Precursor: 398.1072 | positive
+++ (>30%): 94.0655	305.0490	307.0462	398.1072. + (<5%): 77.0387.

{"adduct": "[M+H]+", "formula": "C21H17ClFN3O2", "precursor_ion": "C21H18ClFN3O2+", "fragments": "305.0490 C15H11ClFN2O2+; 94.0655 C6H8N+", "diagnostic_ions": "77.0387 = phenyl", "smiles": "Cc1ccc(NC(=O)Nc2ccccc2)cc1NC(=O)c1ccc(F)cc1Cl", "name": "2-chloro-4-fluoro-N-{2-methyl-5-[(phenylcarbamoyl)amino]phenyl}benzamide", "instrument": "Bruker timsTOF Pro 2", "collision_energy": "20 eV", "ccs": "194.9"}
